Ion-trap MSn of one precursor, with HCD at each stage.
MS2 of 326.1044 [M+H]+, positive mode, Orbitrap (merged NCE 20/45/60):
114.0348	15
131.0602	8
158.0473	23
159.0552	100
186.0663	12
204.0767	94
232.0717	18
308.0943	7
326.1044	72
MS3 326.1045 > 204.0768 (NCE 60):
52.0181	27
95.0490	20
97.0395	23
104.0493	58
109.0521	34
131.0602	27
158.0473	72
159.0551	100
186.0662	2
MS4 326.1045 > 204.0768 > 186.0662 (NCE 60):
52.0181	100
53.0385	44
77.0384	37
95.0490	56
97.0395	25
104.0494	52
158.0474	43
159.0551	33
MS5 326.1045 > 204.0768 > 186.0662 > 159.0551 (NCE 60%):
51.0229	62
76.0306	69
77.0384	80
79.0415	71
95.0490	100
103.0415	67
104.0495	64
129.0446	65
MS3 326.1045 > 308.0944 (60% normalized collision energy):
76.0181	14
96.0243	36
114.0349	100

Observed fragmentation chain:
C16H13FN5O2+ -(H2O)-> C16H11FN5O+
{"formula": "C16H12FN5O2", "name": "Auglurant", "smiles": "c1(NC(=O)c2cc(Oc3cncnc3)cc(C)n2)ccc(F)cn1"}
